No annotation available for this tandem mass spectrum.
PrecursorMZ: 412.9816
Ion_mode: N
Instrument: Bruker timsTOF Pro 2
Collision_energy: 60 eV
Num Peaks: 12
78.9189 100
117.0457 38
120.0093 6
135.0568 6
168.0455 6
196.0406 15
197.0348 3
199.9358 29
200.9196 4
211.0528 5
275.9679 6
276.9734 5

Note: [M-H]- assumed; M = 412.9816 + 1.0073 = 413.9889 Da.
Elemental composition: C15H15BrN2O5S, +0.9 ppm, RDBE 9.
Interpreting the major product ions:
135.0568 C7H7N2O-, loss of C8H7BrO4S
117.0457 C7H5N2-, loss of C8H9BrO5S
78.9189 Br-, loss of C15H14N2O5S; bromide
Hence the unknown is c1ccc(C(N)=O)c(NS(=O)(=O)c2cc(OC)c(Br)cc2OC)c1, corresponding to C15H15BrN2O5S.
